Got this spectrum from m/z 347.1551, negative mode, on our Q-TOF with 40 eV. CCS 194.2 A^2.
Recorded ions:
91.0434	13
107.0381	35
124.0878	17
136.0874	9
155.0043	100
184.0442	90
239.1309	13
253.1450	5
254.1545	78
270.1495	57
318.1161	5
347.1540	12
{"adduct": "[M-H]-", "candidate_formulas": "C9H26ClFN8OS (+0.3 ppm), C10H24N10S2 (-0.9 ppm), C17H24N4O2S (+1.1 ppm), C10H25FN4O8 (-9.4 ppm); 57 CHNOPSFCl formulas within 10 ppm", "formula": "C17H24N4O2S", "fragments": "239.1309 C14H15N4-; 184.0442 C8H10NO2S-; 136.0874 C7H10N3-; 124.0878 C6H10N3-; 91.0434 C6H5N-", "smiles": "CCS(=O)(=O)c1ccc(NC2CCc3nc(C(C)C)nn3C2)cc1", "name": "N-[4-(ethanesulfonyl)phenyl]-2-(propan-2-yl)-5H,6H,7H,8H-[1,2,4]triazolo[1,5-a]pyridin-6-amine"}
